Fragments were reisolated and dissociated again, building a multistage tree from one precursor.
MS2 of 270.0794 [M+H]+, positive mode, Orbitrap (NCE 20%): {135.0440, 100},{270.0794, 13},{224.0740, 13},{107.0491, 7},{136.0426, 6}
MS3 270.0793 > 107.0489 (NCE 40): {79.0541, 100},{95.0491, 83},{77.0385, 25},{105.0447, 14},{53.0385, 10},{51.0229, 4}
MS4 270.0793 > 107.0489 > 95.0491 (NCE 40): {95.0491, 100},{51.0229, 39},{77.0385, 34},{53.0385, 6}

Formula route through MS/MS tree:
C12H16NO4S+ -(C5H9NO3S)-> C7H7O+ -(C)-> C6H7O+
Question: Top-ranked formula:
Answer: C12H15NO4S
Question: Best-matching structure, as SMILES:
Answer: O=C(O)C(c1ccccc1)N1CCS(=O)(=O)CC1
